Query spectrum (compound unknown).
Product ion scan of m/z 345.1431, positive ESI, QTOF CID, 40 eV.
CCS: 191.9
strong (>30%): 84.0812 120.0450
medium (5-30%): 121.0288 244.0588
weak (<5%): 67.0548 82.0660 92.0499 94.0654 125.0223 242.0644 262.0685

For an [M+H]+ ion, the uncharged species has mass 345.1431 - 1.0073 = 344.1358 Da.
How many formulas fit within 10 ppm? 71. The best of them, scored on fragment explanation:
C16H19F3N2O3 +3.0 ppm, 100%
C14H16N8O3 +3.7 ppm, 100%
C18H20N2O5 -4.1 ppm, 99%
C12H18F2N8S +4.4 ppm, 100%
The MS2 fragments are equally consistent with C16H19F3N2O3 and with C14H16N8O3; C16H19F3N2O3 is the formula (+3.0 ppm, RDBE 7).
Sub-formulas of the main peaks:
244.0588 C11H9F3NO2+, loss of C5H11NO
121.0288 C7H5O2+, loss of C9H15F3N2O
84.0812 C5H10N+, loss of C11H10F3NO3; tetrahydropyridinium (piperidine type)
82.0660 C5H8N+, loss of C11H12F3NO3
67.0548 C5H7+, loss of C11H13F3N2O3
Fragmentation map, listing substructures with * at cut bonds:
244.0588 *C(=O)c1ccc(NC(=O)CCC(F)(F)F)cc1
121.0288 *OC(=O)c1ccc(*)cc1
84.0812 *C1CCNCC1
82.0660 *C1CCNCC1
Assigned: piperidin-4-yl 4-(4,4,4-trifluorobutanamido)benzoate / C16H19F3N2O3 / c1cc(C(=O)OC2CCNCC2)ccc1NC(=O)CCC(F)(F)F
